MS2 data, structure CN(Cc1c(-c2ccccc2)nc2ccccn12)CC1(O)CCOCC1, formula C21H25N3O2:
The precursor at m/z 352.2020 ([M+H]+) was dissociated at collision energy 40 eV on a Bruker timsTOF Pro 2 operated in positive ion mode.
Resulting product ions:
|m/e|rel. int. [%]|Ion|
|---|---|---|
|97.066|5|C6H9O+|
|128.108|6|C7H14NO+|
|140.108|11|C8H14NO+|
|158.118|9|C8H16NO2+|
|195.093|100|C13H11N2+|
|207.093|9|C14H11N2+|
|208.100|5|C14H12N2+|
|352.204|4|C21H26N3O2+|
